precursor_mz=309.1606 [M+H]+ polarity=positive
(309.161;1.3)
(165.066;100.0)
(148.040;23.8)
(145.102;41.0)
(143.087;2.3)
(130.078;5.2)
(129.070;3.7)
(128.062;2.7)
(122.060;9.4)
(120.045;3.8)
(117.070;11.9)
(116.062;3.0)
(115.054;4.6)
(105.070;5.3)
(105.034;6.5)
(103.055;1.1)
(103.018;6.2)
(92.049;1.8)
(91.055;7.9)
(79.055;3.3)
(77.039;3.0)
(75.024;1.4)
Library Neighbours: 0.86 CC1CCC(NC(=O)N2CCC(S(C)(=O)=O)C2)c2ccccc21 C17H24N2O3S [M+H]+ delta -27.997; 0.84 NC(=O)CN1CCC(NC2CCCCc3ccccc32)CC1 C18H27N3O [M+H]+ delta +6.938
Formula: C19H20N2O2
Smiles: CC1(NC(=O)c2ccc(C(N)=O)cc2)CCc2ccccc2C1
Instrument: Bruker timsTOF Pro 2
Collision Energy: 20/40/60 eV combined
Ccs: 256.1
